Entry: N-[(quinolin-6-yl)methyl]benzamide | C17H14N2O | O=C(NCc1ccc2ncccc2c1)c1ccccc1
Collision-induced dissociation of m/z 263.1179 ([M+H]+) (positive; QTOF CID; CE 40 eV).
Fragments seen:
77.040 16
105.035 43
115.055 3
129.058 5
130.066 26
142.066 28
143.074 100
157.077 39
158.082 32
160.077 10
245.108 2
263.119 42
